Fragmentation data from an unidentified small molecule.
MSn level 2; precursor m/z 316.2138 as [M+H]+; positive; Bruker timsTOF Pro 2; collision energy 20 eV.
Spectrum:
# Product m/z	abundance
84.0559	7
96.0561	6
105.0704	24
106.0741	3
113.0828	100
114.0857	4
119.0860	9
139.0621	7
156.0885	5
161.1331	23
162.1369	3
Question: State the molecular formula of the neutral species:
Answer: C17H25N5O
Question: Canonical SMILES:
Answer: Cc1ccccc1C(NC(=O)NCc1ncnn1C)C(C)(C)C
